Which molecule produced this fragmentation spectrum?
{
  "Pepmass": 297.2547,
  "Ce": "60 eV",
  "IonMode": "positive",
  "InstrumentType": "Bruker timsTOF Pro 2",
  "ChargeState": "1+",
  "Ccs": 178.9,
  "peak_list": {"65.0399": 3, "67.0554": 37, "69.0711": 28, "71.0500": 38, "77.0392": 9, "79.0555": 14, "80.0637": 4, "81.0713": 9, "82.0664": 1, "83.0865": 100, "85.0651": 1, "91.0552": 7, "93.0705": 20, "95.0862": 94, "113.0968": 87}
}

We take [M+H]+, so the intact neutral weighs 297.2547 - 1.0073 = 296.2474 Da.
3 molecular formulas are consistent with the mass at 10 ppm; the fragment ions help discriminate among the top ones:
C17H32N2O2 +3.5 ppm, 96%
C12H30F2N6 -8.7 ppm, 1%
C10H29FN8O +8.7 ppm, 13%
The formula C17H32N2O2 best accounts for the observed fragments, at +3.5 ppm and RDBE 3.
Product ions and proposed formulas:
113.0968 C7H13O+, loss of C10H20N2O
95.0862 C7H11+, loss of C10H22N2O2
83.0865 C6H11+, loss of C11H22N2O2
71.0500 C4H7O+, loss of C13H26N2O
67.0554 C5H7+, loss of C12H26N2O2
Matched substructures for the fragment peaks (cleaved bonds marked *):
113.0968 *CC1CCOCC1C
71.0500 *COCC(*)C
67.0554 *C(C)CC(*)C
Correct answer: CC1CC(C)CC(CNC(=O)NCC2CCOCC2C)C1 with formula C17H32N2O2
